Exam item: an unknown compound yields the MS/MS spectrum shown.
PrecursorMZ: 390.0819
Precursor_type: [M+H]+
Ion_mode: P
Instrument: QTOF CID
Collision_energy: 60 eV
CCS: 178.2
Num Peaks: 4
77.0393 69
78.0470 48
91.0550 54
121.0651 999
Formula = C18H20BrN3O2
Smiles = COc1ccc(CN(CC(=O)Nc2ccc(Br)cn2)C2CC2)cc1
